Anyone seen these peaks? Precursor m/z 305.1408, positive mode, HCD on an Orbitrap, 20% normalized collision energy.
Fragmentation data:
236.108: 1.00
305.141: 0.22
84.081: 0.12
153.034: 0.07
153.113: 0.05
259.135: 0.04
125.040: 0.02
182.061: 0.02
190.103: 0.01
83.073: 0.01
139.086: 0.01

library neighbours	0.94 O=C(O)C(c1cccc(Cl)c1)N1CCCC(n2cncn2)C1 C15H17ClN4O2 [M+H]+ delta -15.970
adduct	[M+H]+
neutral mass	304.1336
candidate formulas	C15H17FN4O2 (-0.1 ppm), C16H21N2O2P (-1.8 ppm), C10H20F4N4S (-3.1 ppm), C10H17F5N4O (+4.2 ppm), C14H21FO6 (+4.3 ppm); 17 CHNOPSFCl formulas within 5 ppm
formula	C15H17FN4O2
fragments	259.135 C14H16FN4+, 236.108 C13H15FNO2+, 153.113 C7H13N4+, 153.034 C8H6FO2+, 84.081 C5H10N+
smiles	O=C(O)C(c1ccccc1F)N1CCCC(n2cncn2)C1
